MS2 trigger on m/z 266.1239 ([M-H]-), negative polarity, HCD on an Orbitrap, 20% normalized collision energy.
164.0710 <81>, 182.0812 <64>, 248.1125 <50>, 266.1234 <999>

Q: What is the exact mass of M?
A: 267.1318
Q: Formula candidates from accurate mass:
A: C11H20ClF2N3 (-0.8 ppm), C9H16F3N5O (+1.8 ppm), C10H21NO7 (-2.3 ppm), C11H22FNO3S (+2.7 ppm); 5 CHNOPSFCl formulas within 5 ppm
Q: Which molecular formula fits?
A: C10H21NO7
Q: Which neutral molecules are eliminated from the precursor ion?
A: H2O (water) to 248.1125
Q: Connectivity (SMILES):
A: OCC(CO)NC1CC(O)(CO)C(O)C(O)C1O
Q: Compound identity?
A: voglibose
